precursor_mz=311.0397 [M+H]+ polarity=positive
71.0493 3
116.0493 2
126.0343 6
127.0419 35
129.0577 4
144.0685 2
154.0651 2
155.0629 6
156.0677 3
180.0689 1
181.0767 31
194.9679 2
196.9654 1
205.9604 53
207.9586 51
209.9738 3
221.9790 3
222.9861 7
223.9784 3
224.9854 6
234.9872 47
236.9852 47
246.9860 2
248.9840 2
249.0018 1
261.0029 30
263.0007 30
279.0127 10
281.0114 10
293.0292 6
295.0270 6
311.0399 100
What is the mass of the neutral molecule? 310.0317. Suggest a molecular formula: C13H15BrN2O2. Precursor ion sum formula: C13H16BrN2O2+. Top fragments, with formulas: 234.9872 C10H8BrN2+, 205.9604 C9H5BrN+, 127.0419 C9H5N+. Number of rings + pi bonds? 7. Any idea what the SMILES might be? n1c(NCC(O)COC)ccc2cccc(Br)c12. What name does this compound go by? 1-[(8-bromoquinolin-2-yl)amino]-3-methoxypropan-2-ol. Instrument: Bruker timsTOF Pro 2. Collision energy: stepped 20/40/60 eV. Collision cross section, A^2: 157.0.
